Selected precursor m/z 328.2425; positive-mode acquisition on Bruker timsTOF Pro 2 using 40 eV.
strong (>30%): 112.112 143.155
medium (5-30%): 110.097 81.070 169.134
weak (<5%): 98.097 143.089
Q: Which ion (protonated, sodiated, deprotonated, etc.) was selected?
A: [M+H]+
Q: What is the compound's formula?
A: C17H33N3OS
Q: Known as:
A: 3-[3-(ethylsulfanyl)cyclohexyl]-1-methyl-1-[(1-methylpiperidin-3-yl)methyl]urea
Q: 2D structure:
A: C(C1CCCN(C)C1)N(C)C(=O)NC1CCCC(SCC)C1
